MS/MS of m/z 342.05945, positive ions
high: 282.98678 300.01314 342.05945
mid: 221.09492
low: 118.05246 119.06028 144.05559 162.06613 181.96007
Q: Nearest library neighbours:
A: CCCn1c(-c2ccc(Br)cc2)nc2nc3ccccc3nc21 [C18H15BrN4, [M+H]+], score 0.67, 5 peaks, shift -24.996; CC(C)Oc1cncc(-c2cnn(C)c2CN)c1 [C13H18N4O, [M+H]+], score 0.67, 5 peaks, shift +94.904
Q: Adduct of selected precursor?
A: [M+H]+
Q: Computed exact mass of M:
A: 341.0528
Q: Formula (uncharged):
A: C17H16BrN3
Q: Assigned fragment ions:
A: 300.01314 C14H11BrN3+; 282.98678 C14H8BrN2+; 221.09492 C14H11N3+
Q: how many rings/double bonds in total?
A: 11
Q: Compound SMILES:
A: C(C)(C)Nc1nc(-c2ccc(Br)cc2)nc2ccccc12
Q: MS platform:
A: Orbitrap ID-X
Q: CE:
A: merged NCE 20/45/60
